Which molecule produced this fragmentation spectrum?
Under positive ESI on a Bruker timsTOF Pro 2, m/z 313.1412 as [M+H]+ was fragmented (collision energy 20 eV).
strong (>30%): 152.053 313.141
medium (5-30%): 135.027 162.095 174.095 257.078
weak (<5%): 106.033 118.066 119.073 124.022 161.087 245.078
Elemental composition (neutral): C15H24N2OS2. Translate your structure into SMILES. CC1(C)CCN(Cc2cnc(C3CCC3)s2)CCS1=O. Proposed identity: 4-[(2-cyclobutyl-1,3-thiazol-5-yl)methyl]-7,7-dimethyl-1lambda4,4-thiazepan-1-one.
